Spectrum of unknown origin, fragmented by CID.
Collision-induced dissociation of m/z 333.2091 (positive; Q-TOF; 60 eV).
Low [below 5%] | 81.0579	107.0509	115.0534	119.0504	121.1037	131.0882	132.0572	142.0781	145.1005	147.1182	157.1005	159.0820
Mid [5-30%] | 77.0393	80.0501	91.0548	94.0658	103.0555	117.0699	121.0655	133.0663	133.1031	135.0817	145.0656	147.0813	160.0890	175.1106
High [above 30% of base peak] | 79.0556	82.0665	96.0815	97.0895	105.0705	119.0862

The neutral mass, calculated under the [M+H]+ assumption, is 333.2091 - 1.0073 = 332.2018 Da.
formula_candidates=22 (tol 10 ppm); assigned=C18H25FN4O; error=+1.8 ppm; rdbe=8
The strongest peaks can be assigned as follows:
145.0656 C10H9O+, loss of C8H17FN4
135.0817 C9H11O+, loss of C9H15FN4
121.0655 C8H9O+, loss of C10H17FN4
117.0699 C9H9+, loss of C9H17FN4O
97.0895 C6H11N+, loss of C12H15FN3O
96.0815 C6H10N+, loss of C12H16FN3O
82.0665 C5H8N+, loss of C13H18FN3O
We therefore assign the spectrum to Cc1cccc(C)c1OC1CCN(Cc2ncnn2CCF)CC1, a compound of formula C18H25FN4O.
